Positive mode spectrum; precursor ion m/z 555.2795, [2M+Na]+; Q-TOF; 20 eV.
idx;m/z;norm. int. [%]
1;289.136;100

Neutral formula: C14H22N2OS
